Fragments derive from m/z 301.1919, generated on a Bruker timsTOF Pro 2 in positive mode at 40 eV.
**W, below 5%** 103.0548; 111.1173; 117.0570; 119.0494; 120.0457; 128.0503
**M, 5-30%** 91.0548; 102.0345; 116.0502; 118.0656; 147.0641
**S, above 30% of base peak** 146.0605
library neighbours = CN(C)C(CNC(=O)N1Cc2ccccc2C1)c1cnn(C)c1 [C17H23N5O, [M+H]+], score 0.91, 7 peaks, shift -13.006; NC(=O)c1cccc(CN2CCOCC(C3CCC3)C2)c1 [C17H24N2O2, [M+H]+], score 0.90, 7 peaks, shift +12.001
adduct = [M+H]+
candidate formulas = C10H26ClFN6O (+1.9 ppm), C16H29O3P (-2.7 ppm), C18H24N2O2 (+2.8 ppm), C13H25ClN6 (+5.7 ppm); 17 CHNOPSFCl formulas within 10 ppm
formula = C18H24N2O2
name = 2-(3-cyanophenoxy)-N-(1,4-dimethylcyclohexyl)propanamide
smiles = c1cc(C#N)cc(OC(C)C(=O)NC2(C)CCC(C)CC2)c1
